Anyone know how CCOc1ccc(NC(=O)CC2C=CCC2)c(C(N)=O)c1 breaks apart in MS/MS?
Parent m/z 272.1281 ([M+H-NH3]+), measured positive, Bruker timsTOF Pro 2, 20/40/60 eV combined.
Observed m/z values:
<pre>
{206.082, 100} <C11H12NO3+>
{272.129, 58} <C16H18NO3+>
{67.055, 26} <C5H7+>
{160.040, 23} <C9H6NO2+>
{132.045, 16} <C8H6NO+>
{178.050, 9} <C9H8NO3+>
{108.045, 8} <C6H6NO+>
{188.071, 7} <C11H10NO2+>
{136.040, 6} <C7H6NO2+>
{77.039, 5} <C6H5+>
{164.071, 4} <C9H10NO2+>
{65.039, 4} <C5H5+>
{244.134, 4} <C15H18NO2+>
{136.076, 3} <C8H10NO+>
{104.050, 2} <C7H6N+>
{162.092, 2} <C10H12NO+>
</pre>
